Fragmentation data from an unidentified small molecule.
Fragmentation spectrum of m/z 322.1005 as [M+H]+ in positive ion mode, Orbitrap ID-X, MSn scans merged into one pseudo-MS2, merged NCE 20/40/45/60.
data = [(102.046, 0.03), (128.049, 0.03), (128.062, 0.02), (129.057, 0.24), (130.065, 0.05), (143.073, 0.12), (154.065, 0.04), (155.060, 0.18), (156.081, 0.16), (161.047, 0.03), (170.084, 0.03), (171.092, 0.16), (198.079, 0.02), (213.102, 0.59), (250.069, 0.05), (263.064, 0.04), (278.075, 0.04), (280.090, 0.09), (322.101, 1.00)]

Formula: C18H15N3OS
Groups: amide, benzene ring, pyridine, thiophene
Smiles: CC(=O)N1N=C(c2cccs2)CC1c1ccc2ncccc2c1
